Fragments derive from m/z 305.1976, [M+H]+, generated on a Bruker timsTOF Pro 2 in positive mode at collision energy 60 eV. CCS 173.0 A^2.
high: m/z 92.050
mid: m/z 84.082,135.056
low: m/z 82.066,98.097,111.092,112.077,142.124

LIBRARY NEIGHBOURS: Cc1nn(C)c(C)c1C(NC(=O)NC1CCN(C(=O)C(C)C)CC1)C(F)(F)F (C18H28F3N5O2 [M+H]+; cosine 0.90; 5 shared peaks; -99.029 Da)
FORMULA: C16H24N4O2
FRAGMENTS: 135.056 C7H7N2O+; 92.050 C6H6N+; 84.082 C5H10N+
SMILES: CCCNC(=O)C1CCCN(C(=O)NCc2ccccn2)C1
